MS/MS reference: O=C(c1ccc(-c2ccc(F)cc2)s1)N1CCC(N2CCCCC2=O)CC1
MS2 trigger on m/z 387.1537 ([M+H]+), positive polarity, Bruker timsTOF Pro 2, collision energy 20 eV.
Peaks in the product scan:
Low abundance [up to 5%]: 288.0863 | Less abundant [5 to 30%]: 207.0089 165.1392 | Abundant [over 30%]: 387.1546 209.1291 205.0124
